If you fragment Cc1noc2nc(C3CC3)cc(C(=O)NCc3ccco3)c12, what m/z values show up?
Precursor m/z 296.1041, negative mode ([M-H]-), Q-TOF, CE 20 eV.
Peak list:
high	132.046, 173.073, 269.094, 296.105
mid	146.061
low	215.068, 216.078
